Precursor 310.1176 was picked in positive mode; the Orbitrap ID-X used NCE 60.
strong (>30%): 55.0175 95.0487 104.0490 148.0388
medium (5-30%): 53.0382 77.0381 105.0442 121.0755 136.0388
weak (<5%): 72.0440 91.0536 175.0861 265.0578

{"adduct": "[M+H]+", "formula": "C17H15N3O3", "smiles": "O=C(CCn1c(=O)oc2ccccc21)NN=Cc1ccccc1"}
